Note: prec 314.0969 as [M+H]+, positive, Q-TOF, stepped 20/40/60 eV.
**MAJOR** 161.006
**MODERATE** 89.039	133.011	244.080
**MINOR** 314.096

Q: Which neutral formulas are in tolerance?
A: C12H18ClF2NO4 (+1.2 ppm), C16H15N3O2S (+3.6 ppm), C9H17F5NO3P (+9.6 ppm); 54 CHNOPSFCl formulas within 10 ppm
Q: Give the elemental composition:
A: C16H15N3O2S
Q: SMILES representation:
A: O=C(c1cc2ccccc2s1)N1CCCCC1c1ncon1
